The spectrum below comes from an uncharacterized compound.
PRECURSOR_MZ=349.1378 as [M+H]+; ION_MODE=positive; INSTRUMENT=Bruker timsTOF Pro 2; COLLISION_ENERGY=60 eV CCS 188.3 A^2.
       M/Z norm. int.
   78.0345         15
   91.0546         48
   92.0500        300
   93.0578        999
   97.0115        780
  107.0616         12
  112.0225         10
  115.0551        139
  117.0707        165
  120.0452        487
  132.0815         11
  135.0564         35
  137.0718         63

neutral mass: 348.1296
precursor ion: C21H21N2OS+
fragments: 120.0452 C7H6NO+, 97.0115 C5H5S+, 93.0578 C6H7N+
diagnostic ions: 91.0546 = benzyl/tropylium
formula: C21H20N2OS
rdbe: 13
groups: amide; benzene ring; pyridine; thiophene
smiles: O=C(Cc1cccnc1)N(Cc1cccs1)C1Cc2ccccc2C1
